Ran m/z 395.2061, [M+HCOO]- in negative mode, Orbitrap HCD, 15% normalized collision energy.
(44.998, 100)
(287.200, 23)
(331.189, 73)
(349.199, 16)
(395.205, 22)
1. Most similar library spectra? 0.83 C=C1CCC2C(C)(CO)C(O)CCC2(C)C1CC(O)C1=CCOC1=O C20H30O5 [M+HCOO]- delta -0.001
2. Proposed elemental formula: C20H30O5
3. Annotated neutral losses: CH2O2 (formic acid from the adduct) to 349.199
4. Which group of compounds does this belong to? Organoheterocyclic compounds > Lactones > Gamma butyrolactones
5. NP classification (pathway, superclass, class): Terpenoids > Diterpenoids
6. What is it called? Andropanolide
7. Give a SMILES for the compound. C=C1CCC2C(C)(CO)C(O)CCC2(C)C1CC=C1C(=O)OCC1O
8. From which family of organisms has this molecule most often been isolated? Acanthaceae
